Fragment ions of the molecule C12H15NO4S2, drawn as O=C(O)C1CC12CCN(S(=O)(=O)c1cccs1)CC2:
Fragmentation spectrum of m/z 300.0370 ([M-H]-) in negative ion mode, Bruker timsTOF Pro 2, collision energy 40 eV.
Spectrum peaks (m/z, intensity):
strong (>30%): 82.996 146.958 161.968
medium (5-30%): 77.966 256.048
weak (<5%): 96.999 187.985 300.037
CCS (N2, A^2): 166.1
